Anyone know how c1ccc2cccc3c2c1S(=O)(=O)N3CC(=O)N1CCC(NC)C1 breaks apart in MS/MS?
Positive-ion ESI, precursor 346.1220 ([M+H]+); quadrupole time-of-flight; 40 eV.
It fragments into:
• (70.066,0.06) (C4H8N+)
• (82.066,0.02) (C5H8N+)
• (84.081,0.03) (C5H10N+)
• (99.056,0.03) (C4H7N2O+)
• (101.108,0.05) (C5H13N2+)
• (111.093,0.02) (C6H11N2+)
• (113.108,0.02) (C6H13N2+)
• (127.055,0.13) (C10H7+)
• (139.087,0.03) (C7H11N2O+)
• (154.066,0.32) (C11H8N+)
• (172.022,0.10) (C10H6NS+)
• (173.030,0.12) (C10H7NS+)
• (186.038,0.04)
• (218.028,1.00) (C11H8NO2S+)
• (220.025,0.06)
